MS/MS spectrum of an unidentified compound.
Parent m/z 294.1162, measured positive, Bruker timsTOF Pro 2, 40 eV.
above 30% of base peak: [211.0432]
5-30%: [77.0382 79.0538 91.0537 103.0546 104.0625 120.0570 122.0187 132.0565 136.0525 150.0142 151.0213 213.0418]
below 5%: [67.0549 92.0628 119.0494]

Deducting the [M+H-H2O]+ adduct from the precursor gives 294.1162 + 17.0033 = 311.1195 Da.
Even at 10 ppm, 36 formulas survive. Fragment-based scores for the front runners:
C13H15F2N5O2 +0.3 ppm, 82%
C8H21N7O2S2 -1.1 ppm, 78%
C15H21NO4S +1.2 ppm, 96%
C14H19FN3O2P -1.3 ppm, 82%
C15H19ClFN3O -1.9 ppm, 82%
Flag: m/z 122.0187 has no C13H15F2N5O2-derived formula; C15H21NO4S gives C7H6S+.
Fragment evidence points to C15H21NO4S; deviation +1.2 ppm, 6 rings plus double bonds.
My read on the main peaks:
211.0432 C10H11O3S+, loss of C5H9N
151.0213 C8H7OS+, loss of C7H13NO2
150.0142 C8H6OS+, loss of C7H14NO2
122.0187 C7H6S+, loss of C8H14NO3
104.0625 C8H8+, loss of C7H12NO3S
103.0546 C8H7+, loss of C7H13NO3S
91.0537 C7H7+, loss of C8H13NO3S; benzyl/tropylium
Output: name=4-ethyl-3-methanesulfonyl-N-[(1r,3s)-3-hydroxy-3-methylcyclobutyl]benzamide; formula=C15H21NO4S; smiles=CCc1ccc(C(=O)NC2CC(C)(O)C2)cc1S(C)(=O)=O
